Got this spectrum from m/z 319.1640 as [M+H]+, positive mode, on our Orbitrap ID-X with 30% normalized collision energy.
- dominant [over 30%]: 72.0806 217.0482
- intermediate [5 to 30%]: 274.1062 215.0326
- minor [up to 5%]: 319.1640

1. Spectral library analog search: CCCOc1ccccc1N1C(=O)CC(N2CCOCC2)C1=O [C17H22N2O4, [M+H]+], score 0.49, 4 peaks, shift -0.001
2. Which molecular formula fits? C18H23FN2S
3. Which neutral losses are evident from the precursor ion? C2H7N (dimethylamine or ethylamine) to 274.1062
4. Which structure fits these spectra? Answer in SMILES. CN(C)CCN(C)Cc1ccccc1Sc1ccccc1F
